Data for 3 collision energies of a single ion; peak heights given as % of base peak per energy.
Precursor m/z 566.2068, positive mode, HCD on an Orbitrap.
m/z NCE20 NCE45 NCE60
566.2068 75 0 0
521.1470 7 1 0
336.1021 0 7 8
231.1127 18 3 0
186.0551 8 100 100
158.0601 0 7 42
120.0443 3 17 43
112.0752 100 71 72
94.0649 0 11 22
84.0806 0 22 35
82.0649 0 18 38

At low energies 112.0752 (C6H10NO+) dominates the spectrum; 186.0551 (C11H8NO2+) does so at high energies.
Adduct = [M+H]+
Formula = C31H28ClN7O2
Smiles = CN(C)CC=CC(=O)Nc1ccc(C(=O)Nc2cccc(Nc3ncc(Cl)c(-c4c[nH]c5ccccc45)n3)c2)cc1
Name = THZ1
